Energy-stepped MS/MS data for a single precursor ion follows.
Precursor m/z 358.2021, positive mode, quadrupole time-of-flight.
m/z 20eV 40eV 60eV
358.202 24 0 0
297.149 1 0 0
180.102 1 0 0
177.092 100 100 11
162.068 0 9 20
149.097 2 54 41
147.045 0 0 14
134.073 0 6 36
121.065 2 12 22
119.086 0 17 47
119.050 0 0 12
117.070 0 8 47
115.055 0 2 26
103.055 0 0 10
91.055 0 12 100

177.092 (C11H13O2+) dominates at low energy and 91.055 (C7H7+) at high energy.
1. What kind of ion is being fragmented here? [M+H]+
2. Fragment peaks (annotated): 177.092 C11H13O2+, 162.068 C10H10O2+, 149.097 C10H13O+, 147.045 C9H7O2+, 134.073 C9H10O+, 121.065 C8H9O+, 119.086 C9H11+, 119.050 C8H7O+
3. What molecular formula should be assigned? C21H27NO4
4. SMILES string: COc1cc2c(c(CN(CCO)Cc3ccccc3OC)c1)OC(C)C2
